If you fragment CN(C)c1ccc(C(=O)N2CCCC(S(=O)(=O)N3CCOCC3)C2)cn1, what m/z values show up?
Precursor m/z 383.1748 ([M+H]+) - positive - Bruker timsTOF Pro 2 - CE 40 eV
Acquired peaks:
#mz	relative abundance	Annotation
114.055	2
121.077	6	C7H9N2+
122.085	4	C7H10N2+
136.100	21	C8H12N2+
149.072	100	C8H9N2O+
151.087	4	C8H11N2O+
163.124	3	C10H15N2+
178.098	10	C9H12N3O+
192.114	2	C10H14N3O+
197.129	7
232.146	27	C13H18N3O+
383.176	11	C17H27N4O4S+
CCS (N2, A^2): 189.3
